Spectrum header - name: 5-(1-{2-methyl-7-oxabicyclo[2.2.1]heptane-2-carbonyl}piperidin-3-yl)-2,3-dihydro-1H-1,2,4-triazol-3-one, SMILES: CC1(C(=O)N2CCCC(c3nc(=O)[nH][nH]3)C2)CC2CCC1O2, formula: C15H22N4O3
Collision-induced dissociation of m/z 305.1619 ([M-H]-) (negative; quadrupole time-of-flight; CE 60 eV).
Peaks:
94.0303; 5 / 107.0642; 4 / 110.0357; 100 / 138.0677; 12 / 165.0799; 18 / 235.1222; 4
